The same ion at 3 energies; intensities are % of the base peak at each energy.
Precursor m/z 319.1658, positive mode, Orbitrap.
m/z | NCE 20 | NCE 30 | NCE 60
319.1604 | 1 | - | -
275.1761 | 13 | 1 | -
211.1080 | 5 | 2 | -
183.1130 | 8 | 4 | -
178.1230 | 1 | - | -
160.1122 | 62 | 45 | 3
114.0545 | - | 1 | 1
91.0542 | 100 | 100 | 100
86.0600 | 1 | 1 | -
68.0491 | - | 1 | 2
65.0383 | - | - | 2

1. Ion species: [M+H]+
2. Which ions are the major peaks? 275.1761 C16H23N2O2+, 160.1122 C11H14N+, 91.0542 C7H7+
3. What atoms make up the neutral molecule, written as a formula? C17H22N2O4
4. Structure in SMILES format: O=C(C1CCCN1C(=O)OCc1ccccc1)N1CCOCC1
